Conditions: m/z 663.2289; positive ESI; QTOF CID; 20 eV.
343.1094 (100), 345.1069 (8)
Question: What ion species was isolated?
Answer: [2M+Na]+
Question: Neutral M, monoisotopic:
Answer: 320.1195
Question: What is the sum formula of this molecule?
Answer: C16H20N2O3S
